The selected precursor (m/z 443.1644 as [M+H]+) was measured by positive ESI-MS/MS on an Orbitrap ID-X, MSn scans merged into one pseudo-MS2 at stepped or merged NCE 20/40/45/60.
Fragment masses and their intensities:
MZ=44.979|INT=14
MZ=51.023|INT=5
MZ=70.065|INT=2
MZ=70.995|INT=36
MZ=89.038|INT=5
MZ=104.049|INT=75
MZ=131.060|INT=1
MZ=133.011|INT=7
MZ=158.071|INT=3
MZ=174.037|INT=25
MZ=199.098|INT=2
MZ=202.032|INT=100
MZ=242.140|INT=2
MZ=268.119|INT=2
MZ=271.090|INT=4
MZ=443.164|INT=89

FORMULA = C24H22N6OS
SMILES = Cc1nc(-c2ccccc2)sc1C(=O)N1CCN(c2ccc(-c3ccncc3)nn2)CC1
